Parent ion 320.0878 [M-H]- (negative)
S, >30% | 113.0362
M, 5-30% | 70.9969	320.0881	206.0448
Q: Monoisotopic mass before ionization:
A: 321.0947
Q: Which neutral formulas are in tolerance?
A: C15H16FN3O2S (+1.1 ppm), C13H18F2NO4P (+2.9 ppm), C10H17ClFN7S (+3.8 ppm), C15H13F2N3O3 (+8.0 ppm), C9H16ClF4N5O (-9.0 ppm); 60 CHNOPSFCl formulas within 10 ppm
Q: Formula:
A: C15H16FN3O2S
Q: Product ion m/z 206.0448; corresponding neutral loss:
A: C4H6N2O2
Q: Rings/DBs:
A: 9
Q: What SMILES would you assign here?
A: Cc1nc(Cc2ccc(F)cc2)sc1C(=O)NC(C)C(N)=O
Q: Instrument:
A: Bruker timsTOF Pro 2
Q: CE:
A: stepped 20/40/60 eV
Q: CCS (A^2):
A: 180.9
